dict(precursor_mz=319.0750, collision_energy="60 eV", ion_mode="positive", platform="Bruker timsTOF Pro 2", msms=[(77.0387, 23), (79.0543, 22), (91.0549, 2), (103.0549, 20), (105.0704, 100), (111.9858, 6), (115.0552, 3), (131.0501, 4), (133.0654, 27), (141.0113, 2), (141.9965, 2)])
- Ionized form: [M+H]+
- Empirical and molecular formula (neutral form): C15H14N2O4S
- Top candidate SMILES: O=C(O)c1csc(CNC(=O)C2CCOc3ccccc32)n1
